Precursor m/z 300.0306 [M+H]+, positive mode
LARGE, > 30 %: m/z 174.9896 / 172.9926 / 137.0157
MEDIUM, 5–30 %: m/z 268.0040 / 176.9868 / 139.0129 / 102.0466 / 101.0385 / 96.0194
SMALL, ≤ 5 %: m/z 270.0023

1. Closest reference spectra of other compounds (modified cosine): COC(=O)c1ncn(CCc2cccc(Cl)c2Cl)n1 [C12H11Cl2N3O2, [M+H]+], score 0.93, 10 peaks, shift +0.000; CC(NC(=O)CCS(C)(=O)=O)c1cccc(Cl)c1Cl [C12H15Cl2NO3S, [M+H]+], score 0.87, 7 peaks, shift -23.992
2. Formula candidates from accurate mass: C7H14Cl2F3N3S (-1.5 ppm), C12H11Cl2N3O2 (+1.6 ppm), C10H7ClF5N3 (-5.2 ppm); 61 CHNOPSFCl formulas within 10 ppm
3. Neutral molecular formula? C12H11Cl2N3O2
4. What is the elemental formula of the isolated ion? C12H12Cl2N3O2+
5. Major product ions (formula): 172.9926 C8H7Cl2+; 137.0157 C8H6Cl+; 102.0466 C8H6+
6. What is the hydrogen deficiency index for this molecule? 8
7. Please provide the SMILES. O(C)C(=O)c1ncn(CCc2cc(Cl)cc(Cl)c2)n1
8. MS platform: Bruker timsTOF Pro 2
9. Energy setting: 40 eV
10. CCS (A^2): 164.5
